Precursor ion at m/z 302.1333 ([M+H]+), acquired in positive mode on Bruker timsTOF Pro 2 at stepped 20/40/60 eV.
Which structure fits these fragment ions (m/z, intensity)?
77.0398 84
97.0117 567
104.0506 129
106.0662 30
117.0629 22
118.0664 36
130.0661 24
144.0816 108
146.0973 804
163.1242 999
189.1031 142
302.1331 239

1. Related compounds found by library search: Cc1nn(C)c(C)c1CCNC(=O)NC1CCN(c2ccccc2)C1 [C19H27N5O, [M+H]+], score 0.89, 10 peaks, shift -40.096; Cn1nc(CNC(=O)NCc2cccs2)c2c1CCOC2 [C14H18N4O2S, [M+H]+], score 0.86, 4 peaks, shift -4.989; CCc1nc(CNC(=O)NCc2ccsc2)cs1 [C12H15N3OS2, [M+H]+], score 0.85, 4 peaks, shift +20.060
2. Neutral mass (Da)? 301.1249
3. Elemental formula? C16H19N3OS
4. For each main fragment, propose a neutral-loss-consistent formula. 189.1031 C11H13N2O+, 163.1242 C10H15N2+, 146.0973 C10H12N+, 104.0506 C7H6N+, 97.0117 C5H5S+
5. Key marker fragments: 77.0398 = phenyl
6. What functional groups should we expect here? aniline nitrogen; urea; benzene ring; pyrrolidine; thiophene
7. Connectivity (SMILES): O=C(NCc1cccs1)NC1CCN(c2ccccc2)C1
